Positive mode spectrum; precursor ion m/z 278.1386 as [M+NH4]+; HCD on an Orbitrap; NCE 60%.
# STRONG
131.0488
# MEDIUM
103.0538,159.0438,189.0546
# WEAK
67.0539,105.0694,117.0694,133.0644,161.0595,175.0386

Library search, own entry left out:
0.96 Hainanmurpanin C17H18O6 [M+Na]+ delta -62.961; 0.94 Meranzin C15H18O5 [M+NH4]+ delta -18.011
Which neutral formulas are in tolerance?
C15H16O4 (-0.3 ppm), C8H16N6O2S (-3.0 ppm), C10H19F3O2S (-3.9 ppm), C12H17FO5 (-4.7 ppm), C8H13F5N4 (-4.9 ppm); 12 CHNOPSFCl formulas within 5 ppm
Best-fit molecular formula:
C15H16O4
For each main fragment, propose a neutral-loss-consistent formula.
189.0546 C11H9O3+; 161.0595 C10H9O2+; 159.0438 C10H7O2+; 131.0488 C9H7O+; 103.0538 C8H7+
Unsaturation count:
8
Which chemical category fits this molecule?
Phenylpropanoids and polyketides > Coumarins and derivatives
What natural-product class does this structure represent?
Shikimates and Phenylpropanoids / Coumarins / Simple coumarins
Library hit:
Isomeranzin
Structural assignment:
COc1ccc2ccc(=O)oc2c1CC(=O)C(C)C
Family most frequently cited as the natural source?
Rutaceae
